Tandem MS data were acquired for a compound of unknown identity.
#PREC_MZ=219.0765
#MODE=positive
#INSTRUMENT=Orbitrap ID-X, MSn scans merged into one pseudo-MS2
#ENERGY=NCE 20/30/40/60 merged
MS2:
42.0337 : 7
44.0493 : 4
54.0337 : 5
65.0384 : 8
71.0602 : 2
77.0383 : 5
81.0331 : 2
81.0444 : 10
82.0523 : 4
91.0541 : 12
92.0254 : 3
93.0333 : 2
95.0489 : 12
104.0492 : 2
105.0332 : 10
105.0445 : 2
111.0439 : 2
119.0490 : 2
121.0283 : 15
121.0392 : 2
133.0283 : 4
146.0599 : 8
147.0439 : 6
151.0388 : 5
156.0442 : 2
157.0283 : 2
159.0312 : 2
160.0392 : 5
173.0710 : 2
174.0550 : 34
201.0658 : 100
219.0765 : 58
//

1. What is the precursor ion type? [M+H]+
2. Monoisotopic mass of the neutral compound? 218.0691
3. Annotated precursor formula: C11H11N2O3+
4. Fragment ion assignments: 201.0658 C11H9N2O2+; 121.0283 C7H5O2+; 95.0489 C6H7O+
5. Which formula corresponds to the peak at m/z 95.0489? C6H7O+
6. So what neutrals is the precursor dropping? H2O (water) to 201.0658
7. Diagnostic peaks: 105.0332 = benzoyl, 77.0383 = phenyl
8. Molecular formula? C11H10N2O3
9. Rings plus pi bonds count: 8
10. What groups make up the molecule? carboxylic acid; benzene ring; pyrazole
11. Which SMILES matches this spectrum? Cn1cc(Oc2ccccc2C(=O)O)cn1
